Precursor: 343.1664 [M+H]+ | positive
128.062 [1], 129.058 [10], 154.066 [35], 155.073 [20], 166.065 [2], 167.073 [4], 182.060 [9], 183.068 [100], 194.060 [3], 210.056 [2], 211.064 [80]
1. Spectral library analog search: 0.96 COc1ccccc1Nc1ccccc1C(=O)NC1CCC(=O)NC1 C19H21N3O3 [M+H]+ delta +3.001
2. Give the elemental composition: C19H22N2O4
3. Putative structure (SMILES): COc1ccccc1Nc1ccccc1C(=O)NCC1(O)CCOC1
4. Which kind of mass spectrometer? Bruker timsTOF Pro 2
5. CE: 60 eV
6. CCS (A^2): 185.4
